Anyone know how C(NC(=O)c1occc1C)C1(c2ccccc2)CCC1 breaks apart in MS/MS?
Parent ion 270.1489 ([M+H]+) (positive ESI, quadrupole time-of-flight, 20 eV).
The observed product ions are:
m/z 67.055 (9) C5H7+; 91.055 (98) C7H7+; 109.029 (36) C6H5O2+; 126.055 (100) C6H8NO2+; 145.102 (56) C11H13+; 270.149 (55) C17H20NO2+
Ion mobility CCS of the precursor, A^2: 159.5
